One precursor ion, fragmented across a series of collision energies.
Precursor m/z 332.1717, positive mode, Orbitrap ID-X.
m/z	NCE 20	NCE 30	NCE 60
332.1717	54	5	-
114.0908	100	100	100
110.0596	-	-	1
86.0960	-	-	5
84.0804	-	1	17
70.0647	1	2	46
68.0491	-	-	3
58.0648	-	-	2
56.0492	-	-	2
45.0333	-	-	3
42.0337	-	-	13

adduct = [M+H]+
fragments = 114.0908 C6H12NO+, 84.0804 C5H10N+, 70.0647 C4H8N+, 42.0337 C2H4N+
formula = C16H21N5O3
smiles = O=C(Nc1cnn(CCN2CCOCC2)c1)c1cc(C2CC2)on1
